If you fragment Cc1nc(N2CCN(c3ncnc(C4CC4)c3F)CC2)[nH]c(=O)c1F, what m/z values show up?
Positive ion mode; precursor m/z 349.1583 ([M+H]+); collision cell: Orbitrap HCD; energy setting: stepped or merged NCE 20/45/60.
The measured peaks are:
Abundant: 180.0932 / 349.1576
Less abundant: 153.0458 / 154.0774 / 160.0869 / 170.0725 / 196.0881
Low abundance: 44.0494 / 127.0301 / 128.0505 / 133.0759 / 153.0822
